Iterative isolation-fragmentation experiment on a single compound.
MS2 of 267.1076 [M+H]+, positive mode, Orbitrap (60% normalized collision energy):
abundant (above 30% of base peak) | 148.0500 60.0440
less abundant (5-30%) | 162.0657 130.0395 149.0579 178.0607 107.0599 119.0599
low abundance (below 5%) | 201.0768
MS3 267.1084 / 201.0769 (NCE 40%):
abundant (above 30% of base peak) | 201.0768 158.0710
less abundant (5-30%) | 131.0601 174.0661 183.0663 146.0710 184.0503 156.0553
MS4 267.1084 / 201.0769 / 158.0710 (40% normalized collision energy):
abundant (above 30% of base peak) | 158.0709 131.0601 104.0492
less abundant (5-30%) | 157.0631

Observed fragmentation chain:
C11H15N4O4+, minus CH6O3 gives C10H9N4O+, minus CHNO gives C9H8N3+
formula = C11H14N4O4
class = Organoheterocyclic compounds > Pyrrolopyrimidines
smiles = O=c1nc[nH]c2c(C3NC(CO)C(O)C3O)c[nH]c12
name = Forodesine
